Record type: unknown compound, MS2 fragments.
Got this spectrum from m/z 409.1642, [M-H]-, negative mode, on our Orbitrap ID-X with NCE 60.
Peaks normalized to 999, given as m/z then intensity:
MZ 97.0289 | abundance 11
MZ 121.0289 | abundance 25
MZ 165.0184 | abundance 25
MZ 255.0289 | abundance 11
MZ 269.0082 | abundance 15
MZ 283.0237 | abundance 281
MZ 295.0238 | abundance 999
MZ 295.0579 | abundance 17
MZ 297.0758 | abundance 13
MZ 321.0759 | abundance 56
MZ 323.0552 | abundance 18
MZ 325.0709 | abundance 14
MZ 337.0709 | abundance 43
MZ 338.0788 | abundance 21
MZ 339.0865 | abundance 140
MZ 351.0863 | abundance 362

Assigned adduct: [M-H]-. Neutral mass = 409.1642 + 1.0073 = 410.1715 Da.
Tolerance 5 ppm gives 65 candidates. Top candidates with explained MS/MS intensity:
C11H29Cl2FN8O3 -2.2 ppm, 95%
C14H24F2N6O6 -2.6 ppm, 97%
C11H27N10O3PS -2.7 ppm, 98%
C24H26O6 -3.6 ppm, 99%
Coverage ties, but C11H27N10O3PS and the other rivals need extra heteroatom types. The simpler C24H26O6 is right (-3.6 ppm; RDBE 12).
With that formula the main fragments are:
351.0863 C20H15O6-, loss of C4H10
339.0865 C19H15O6-, loss of C5H10
337.0709 C19H13O6-, loss of C5H12
321.0759 C19H13O5-, loss of C5H12O
283.0237 C15H7O6-, loss of C9H18
Possible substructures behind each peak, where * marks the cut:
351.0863 *Cc1c(O)cc2oc3cc(O)c(OC)c(CC=C(C)C)c3c(=O)c2c1O*
339.0865 *c1c(OC)c(O)cc2oc3cc(O)c4c(c3c(=O)c12)OC(C)(C)CC4
NP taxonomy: Shikimates and Phenylpropanoids; Xanthones
Which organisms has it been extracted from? Garcinia mangostana
The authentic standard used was 1-Isomangostin, C24H26O6, SMILES COc1c(O)cc2oc3cc(O)c4c(c3c(=O)c2c1CC=C(C)C)OC(C)(C)CC4.
